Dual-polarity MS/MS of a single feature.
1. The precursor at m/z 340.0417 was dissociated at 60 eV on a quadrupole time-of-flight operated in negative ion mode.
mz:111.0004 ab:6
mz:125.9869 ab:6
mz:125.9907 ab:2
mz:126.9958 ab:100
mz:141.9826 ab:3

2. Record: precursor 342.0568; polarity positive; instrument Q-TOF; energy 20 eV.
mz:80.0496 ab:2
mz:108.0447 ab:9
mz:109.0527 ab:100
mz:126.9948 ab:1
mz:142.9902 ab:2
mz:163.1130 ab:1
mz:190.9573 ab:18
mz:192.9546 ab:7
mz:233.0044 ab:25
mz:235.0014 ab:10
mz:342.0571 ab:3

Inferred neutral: 341.0490 from 340.0417 as [M-H]-, 341.0495 from 342.0568 as [M+H]+
{"formula": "C15H16ClNO4S", "fragments": "from the [M+H]+ precursor, 233.0044 C9H10ClO3S+, 190.9573 C6H4ClO3S+, 109.0527 C6H7NO+, 108.0447 C6H6NO+", "smiles": "CCCOc1cc(S(=O)(=O)Nc2ccccc2O)ccc1Cl"}
